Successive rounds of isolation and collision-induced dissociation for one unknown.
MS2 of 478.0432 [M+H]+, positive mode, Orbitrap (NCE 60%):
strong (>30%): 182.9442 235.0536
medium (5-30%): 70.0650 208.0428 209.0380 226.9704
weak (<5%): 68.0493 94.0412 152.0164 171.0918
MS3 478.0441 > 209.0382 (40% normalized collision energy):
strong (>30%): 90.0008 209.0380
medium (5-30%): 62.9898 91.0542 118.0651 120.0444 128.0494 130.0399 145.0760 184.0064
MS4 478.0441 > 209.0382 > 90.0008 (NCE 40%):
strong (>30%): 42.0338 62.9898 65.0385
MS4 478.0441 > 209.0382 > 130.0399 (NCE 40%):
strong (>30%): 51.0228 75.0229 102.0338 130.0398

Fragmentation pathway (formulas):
C20H21BrN3O4S+ -(C11H12BrNO2)-> C9H9N2O2S+
Which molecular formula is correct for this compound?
C20H20BrN3O4S
Give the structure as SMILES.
O=C(OCCN1CCN(C2=NS(=O)(=O)c3ccccc32)CC1)c1ccccc1Br
